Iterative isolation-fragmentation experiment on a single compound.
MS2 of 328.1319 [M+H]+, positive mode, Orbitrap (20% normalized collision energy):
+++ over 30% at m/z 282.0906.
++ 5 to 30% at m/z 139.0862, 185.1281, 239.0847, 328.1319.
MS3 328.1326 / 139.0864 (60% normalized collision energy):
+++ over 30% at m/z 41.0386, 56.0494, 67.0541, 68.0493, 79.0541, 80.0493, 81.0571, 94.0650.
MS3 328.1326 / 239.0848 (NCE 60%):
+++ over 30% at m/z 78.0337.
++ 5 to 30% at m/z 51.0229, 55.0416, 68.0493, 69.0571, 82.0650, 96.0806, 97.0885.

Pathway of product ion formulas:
C14H22N3O4S+, minus C7H11NO3S gives C7H11N2O+
C14H22N3O4S+, minus C3H7NO2 gives C11H15N2O2S+
Provide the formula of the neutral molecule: C14H21N3O4S. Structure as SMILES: CCOC(=O)NCC1CCN(S(=O)(=O)c2cccnc2)CC1.
